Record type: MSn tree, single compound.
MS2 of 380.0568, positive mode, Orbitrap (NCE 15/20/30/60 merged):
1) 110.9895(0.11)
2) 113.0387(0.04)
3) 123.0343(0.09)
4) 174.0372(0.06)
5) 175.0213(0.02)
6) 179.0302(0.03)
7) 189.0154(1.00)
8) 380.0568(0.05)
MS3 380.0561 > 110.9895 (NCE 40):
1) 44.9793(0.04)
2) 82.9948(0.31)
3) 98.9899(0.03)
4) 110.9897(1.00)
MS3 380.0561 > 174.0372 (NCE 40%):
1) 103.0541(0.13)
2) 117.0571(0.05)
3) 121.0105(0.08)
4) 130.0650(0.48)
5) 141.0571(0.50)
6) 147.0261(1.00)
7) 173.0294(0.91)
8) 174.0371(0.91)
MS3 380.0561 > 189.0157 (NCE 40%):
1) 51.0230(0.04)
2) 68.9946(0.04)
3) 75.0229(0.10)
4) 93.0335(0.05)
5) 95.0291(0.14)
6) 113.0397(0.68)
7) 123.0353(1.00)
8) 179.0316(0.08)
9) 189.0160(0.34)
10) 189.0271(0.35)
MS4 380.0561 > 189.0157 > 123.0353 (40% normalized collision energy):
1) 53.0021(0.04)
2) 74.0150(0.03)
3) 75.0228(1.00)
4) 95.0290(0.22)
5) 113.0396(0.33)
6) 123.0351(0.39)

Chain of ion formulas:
C18H13F3NO3S+ -(C8H5F3O3)-> C10H8NS+
C18H13F3NO3S+ -(C10H9NOS)-> C8H4F3O2+
What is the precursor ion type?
[M+H-H2O]+
Molecular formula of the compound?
C18H14F3NO4S
Resolved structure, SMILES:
O=C(NCC(O)c1ccc(-c2cccs2)o1)c1ccc(OC(F)(F)F)cc1
